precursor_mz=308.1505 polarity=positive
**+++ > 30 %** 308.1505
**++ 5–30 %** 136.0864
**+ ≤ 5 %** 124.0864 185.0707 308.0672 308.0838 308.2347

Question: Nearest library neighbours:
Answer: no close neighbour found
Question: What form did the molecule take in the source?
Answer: [M+H]+
Question: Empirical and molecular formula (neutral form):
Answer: C17H17N5O
Question: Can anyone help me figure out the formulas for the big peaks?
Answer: 136.0864 C7H10N3+
Question: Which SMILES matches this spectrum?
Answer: O=C(NCc1nnc2n1CCCC2)c1ccc2ccccc2n1
Question: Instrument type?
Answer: Orbitrap ID-X
Question: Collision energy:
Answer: 20% (normalized)
